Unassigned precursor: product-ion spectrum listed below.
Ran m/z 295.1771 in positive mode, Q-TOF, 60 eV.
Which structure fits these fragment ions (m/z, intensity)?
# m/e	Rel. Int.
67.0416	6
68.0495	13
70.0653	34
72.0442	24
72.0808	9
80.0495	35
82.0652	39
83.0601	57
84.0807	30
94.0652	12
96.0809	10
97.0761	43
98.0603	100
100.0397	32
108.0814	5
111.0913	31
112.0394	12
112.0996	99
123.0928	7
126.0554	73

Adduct [M+H]+ -> M = 295.1771 - 1.0073 = 294.1698 Da
There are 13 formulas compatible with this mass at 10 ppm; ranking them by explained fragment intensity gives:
C14H22N4O3 +2.2 ppm, 100%
C8H23N8O2P +5.7 ppm, 100%
C9H23ClN8O +5.1 ppm, 91%
C12H24F2N4S +2.9 ppm, 83%
C12H19FN8 -6.3 ppm, 83%
Coverage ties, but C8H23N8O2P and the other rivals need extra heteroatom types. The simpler C14H22N4O3 is right (+2.2 ppm; RDBE 6).
Consistent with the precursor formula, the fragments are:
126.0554 C6H8NO2+, loss of C8H15N3O
112.0996 C6H12N2+, loss of C8H11N2O3
98.0603 C5H8NO+, loss of C9H15N3O2
97.0761 C5H9N2+, loss of C9H14N2O3
82.0652 C5H8N+, loss of C9H15N3O3
80.0495 C5H6N+, loss of C9H17N3O3
70.0653 C4H8N+, loss of C10H15N3O3
Hence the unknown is Cc1nc(CN2CCCN(C3CC(C)OC3=O)CC2)no1, corresponding to C14H22N4O3.
